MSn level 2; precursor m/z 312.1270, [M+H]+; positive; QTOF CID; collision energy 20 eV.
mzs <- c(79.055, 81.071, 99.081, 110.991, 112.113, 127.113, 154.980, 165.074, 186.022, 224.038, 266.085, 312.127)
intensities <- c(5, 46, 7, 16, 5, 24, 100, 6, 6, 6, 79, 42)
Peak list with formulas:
266.085 C13H16NO3S+; 224.038 C10H10NO3S+; 186.022 C7H8NO3S+; 154.980 C6H3O3S+; 127.113 C8H15O+; 110.991 C5H3OS+; 99.081 C6H11O+; 81.071 C6H9+
Deduce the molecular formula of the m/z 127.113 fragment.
C8H15O+
What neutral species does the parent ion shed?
C2H6O (ethanol) to 266.085
Elemental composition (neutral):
C15H21NO4S
Annotated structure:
C1(OCC)CC(N(C)C(=O)c2ccc(C(=O)O)s2)C1(C)C
